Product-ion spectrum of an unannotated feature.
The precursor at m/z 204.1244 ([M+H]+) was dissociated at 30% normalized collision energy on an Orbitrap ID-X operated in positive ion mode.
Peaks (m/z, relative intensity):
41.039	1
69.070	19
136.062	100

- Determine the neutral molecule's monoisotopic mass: 203.1171
- Which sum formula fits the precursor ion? C10H14N5+
- Fragment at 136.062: C5H6N5+
- Neutral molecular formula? C10H13N5
- What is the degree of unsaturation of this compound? 7
- State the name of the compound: Triacanthine
- What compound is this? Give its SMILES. CC(C)=CCn1cnc(N)c2ncnc1-2
